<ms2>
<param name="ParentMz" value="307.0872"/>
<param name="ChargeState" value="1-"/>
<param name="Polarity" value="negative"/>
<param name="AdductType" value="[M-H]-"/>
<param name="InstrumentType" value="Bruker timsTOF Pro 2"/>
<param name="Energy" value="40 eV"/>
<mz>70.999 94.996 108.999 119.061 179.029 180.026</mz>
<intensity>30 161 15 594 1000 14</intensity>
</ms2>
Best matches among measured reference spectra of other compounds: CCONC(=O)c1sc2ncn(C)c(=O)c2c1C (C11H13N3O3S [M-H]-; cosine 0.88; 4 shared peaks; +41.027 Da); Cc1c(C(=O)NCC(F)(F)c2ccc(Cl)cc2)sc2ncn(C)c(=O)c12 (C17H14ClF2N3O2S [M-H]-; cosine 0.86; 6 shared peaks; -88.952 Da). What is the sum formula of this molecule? C13H16N4O3S. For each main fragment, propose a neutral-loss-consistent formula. 179.029 C8H7N2OS-. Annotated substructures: amide; thiophene; pyrimidine. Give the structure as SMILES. CC(=O)NCCNC(=O)c1sc2ncn(C)c(=O)c2c1C.
